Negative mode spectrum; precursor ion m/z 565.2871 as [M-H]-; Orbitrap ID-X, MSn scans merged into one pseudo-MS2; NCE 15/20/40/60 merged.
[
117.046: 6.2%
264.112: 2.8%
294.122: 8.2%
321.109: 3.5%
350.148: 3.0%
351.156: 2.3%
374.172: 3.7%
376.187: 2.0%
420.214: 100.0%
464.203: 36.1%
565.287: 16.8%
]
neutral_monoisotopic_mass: 566.2965
Candidate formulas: C38H43ClO2 (-1.4 ppm), C19H44ClFN8O8 (-1.9 ppm), C28H38N8O5 (-3.8 ppm); 168 CHNOPSFCl formulas within 5 ppm
Formula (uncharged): C28H38N8O5
Composition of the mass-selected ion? C28H37N8O5-
Seeing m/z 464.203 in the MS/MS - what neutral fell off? C5H11NO
Proposed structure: CC1CN(C(=O)Nc2ccc(-c3nc(N4CCOCC4)c4cnn(CCCCCCC(=O)NO)c4n3)cc2)CCO1
Record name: HDACs/mTOR Inhibitor 1
